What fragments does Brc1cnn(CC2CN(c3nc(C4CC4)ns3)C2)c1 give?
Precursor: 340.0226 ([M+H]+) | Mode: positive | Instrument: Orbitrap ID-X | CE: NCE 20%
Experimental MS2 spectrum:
|Peak m/z|Relative|ion|
|:-:|:-:|:-:|
|100.0215|24||
|127.0324|24|C5H7N2S+|
|154.0433|27|C6H8N3S+|
|194.0748|138|C9H12N3S+|
|198.9867|59|C7H8BrN2+|
|340.0225|999|C12H15BrN5S+|
